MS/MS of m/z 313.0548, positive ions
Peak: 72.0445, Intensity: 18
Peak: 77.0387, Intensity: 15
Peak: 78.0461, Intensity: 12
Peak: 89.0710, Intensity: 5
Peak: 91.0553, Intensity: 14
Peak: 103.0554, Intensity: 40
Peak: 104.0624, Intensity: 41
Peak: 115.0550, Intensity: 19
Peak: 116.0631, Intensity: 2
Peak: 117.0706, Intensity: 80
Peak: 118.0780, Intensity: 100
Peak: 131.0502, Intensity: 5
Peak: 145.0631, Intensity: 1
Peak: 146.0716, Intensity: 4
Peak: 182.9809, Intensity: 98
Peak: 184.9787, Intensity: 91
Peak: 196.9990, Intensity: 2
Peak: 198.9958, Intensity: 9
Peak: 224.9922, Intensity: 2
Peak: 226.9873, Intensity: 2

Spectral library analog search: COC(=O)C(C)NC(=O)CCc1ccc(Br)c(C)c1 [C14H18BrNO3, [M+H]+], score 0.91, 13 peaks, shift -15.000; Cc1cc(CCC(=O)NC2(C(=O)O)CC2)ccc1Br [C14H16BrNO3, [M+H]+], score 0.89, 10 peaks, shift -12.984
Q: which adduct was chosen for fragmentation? [M+H]+
Anyone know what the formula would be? C13H17BrN2O2
Propose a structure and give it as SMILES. Cc1cc(CCC(=O)NCCC(N)=O)ccc1Br
Can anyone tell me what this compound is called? 3-(4-bromo-3-methylphenyl)-N-(2-carbamoylethyl)propanamide
Instrument: Bruker timsTOF Pro 2
Which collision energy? 60 eV
Collision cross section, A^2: 160.2
